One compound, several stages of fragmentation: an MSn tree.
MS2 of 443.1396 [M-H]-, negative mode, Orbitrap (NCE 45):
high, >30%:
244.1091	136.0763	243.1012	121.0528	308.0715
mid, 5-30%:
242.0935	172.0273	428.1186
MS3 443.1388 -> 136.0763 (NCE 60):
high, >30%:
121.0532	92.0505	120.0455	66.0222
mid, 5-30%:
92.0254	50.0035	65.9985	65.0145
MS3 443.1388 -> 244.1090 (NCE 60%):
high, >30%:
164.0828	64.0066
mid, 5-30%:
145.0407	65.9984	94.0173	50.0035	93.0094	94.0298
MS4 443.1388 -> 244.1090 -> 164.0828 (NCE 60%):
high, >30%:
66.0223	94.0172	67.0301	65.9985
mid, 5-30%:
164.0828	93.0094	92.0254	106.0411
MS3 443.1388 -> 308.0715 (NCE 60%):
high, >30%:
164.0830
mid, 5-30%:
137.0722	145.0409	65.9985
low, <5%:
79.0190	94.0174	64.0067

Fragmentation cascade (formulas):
C21H23N4O5S- -(C13H13N3O4S)-> C8H10NO-
C21H23N4O5S- -(C8H9NO3S)-> C13H14N3O2- -(C5H4O)-> C8H10N3O-
1. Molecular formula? C21H24N4O5S
2. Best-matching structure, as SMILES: COc1ccc(NS(=O)(=O)c2cc(-c3[nH]ncc3C(=O)N3CCCC3)oc2C)c(C)c1
3. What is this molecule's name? N-(4-METHOXY-2-METHYLPHENYL)-2-METHYL-5-[4-(PYRROLIDINE-1-CARBONYL)-1H-PYRAZOL-5-YL]FURAN-3-SULFONAMIDE
